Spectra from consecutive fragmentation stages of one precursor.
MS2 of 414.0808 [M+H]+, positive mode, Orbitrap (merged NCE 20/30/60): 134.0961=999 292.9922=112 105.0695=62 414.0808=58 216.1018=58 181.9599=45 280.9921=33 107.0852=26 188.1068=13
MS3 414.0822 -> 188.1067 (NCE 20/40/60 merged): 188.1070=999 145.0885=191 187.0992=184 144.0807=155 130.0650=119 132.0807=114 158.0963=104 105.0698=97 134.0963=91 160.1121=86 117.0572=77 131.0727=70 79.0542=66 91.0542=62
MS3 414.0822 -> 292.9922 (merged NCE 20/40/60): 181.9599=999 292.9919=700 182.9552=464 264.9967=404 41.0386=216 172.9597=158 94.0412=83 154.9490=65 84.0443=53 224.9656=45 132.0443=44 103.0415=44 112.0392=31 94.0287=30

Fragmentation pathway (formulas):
C20H21BrN3O2+ -(C8H7BrN2O)-> C12H14NO+
C20H21BrN3O2+ -(C8H11N)-> C12H10BrN2O2+
formula	C20H20BrN3O2
smiles	Cc1ccc(N2CC(C(=O)NN=Cc3ccc(Br)cc3)CC2=O)c(C)c1
